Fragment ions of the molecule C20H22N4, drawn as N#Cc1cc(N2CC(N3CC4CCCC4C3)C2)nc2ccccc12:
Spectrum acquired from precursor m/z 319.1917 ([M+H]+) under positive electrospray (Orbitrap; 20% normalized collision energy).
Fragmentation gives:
mz,intensity
124.112,26
136.112,14
172.112,6
174.128,12
182.071,12
208.087,5
210.102,48
319.192,100
